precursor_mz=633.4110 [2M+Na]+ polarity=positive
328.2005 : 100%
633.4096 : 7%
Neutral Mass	305.2103
Formula	C17H27N3O2
Fragments	328.2005 C17H27N3NaO2+
Rdbe	6
Instrument	Bruker timsTOF Pro 2
Collision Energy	20/40/60 eV combined
Ccs	277.7
